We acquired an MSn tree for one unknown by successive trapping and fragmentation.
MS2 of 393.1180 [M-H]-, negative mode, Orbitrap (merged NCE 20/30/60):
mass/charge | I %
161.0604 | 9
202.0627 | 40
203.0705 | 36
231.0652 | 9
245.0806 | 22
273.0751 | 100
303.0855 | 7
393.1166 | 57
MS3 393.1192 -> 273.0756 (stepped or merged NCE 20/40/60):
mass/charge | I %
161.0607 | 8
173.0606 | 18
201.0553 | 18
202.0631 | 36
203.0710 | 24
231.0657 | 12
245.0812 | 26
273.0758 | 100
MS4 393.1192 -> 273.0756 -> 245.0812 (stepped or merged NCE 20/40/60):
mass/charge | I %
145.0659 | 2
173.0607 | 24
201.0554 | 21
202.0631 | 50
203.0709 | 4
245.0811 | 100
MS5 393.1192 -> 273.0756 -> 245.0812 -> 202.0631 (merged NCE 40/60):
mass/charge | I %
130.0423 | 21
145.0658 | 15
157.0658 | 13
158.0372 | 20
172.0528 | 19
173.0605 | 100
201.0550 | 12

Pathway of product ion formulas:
C19H21O9- -(C4H8O4)-> C15H13O5- -(CO)-> C14H13O4- -(C2H3O)-> C12H10O3-
Which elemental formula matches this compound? C19H22O9
NP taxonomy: Polyketides > Chromanes > Chromones
State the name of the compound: Aloeresin B
Which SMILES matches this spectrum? CC(=O)Cc1cc(=O)c2c(C)cc(O)c(C3OC(CO)C(O)C(O)C3O)c2o1
Which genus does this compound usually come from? Aloe
